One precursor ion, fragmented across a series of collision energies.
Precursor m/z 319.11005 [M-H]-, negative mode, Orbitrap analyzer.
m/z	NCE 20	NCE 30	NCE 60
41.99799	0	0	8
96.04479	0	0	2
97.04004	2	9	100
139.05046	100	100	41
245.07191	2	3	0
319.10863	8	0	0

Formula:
C16H17FN2O4
Connectivity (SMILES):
COC(=O)C1C(c2cccc(F)c2)c2c([nH][nH]c2=O)CC1(C)O
